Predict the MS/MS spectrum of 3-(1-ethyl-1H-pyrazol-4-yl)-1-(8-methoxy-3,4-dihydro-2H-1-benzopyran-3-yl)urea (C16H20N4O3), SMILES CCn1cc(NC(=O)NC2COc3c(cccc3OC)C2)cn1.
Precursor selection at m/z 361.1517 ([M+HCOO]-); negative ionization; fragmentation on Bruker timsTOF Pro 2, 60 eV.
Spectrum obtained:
106.0274;0.02 / 110.0734;0.03 / 121.0294;0.06 / 122.0375;1.00 / 129.0337;0.02
146.0364;0.03 / 163.0642;0.10
Collision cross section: 194.7
